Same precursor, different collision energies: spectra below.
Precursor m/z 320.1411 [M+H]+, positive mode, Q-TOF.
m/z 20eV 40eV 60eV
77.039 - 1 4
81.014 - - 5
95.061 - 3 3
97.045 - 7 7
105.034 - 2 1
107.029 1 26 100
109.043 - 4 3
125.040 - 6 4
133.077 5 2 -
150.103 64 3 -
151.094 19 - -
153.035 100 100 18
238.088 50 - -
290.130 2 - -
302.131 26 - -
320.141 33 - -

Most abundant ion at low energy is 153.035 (C8H6FO2+); at high energy it is 107.029 (C7H4F+).
Question: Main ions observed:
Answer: 302.131 C16H17FN3O2+; 238.088 C12H13FNO3+; 153.035 C8H6FO2+; 150.103 C8H12N3+; 107.029 C7H4F+
Question: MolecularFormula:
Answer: C16H18FN3O3
Question: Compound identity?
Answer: 3-fluoro-4-(hydroxymethyl)-N-[(2R,3S)-2-(1-methyl-1H-pyrazol-4-yl)oxolan-3-yl]benzamide
Question: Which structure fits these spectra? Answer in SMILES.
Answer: Cn1cc(C2OCCC2NC(=O)c2ccc(CO)c(F)c2)cn1
